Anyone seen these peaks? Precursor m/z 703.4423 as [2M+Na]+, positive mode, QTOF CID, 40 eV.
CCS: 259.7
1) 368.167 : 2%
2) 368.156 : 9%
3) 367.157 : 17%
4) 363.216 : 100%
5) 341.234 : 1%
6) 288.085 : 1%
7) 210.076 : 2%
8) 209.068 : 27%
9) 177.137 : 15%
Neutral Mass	340.2263
Formula	C20H28N4O
Fragments	363.216 C20H28N4NaO+; 209.068 C11H10N2NaO+; 177.137 C9H18N2Na+
Name	3-ethyl-N-[2-(1H-indol-5-yl)ethyl]-3,9-diazabicyclo[4.2.1]nonane-9-carboxamide
Smiles	C(C)N1CCC2CCC(C1)N2C(=O)NCCc1ccc2[nH]ccc2c1
